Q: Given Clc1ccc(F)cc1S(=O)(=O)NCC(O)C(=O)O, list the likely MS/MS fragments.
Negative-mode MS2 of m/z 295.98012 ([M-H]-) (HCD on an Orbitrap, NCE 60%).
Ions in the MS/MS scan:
[77.96512, 100]; [108.02528, 30]; [144.00203, 60]; [207.96434, 15]
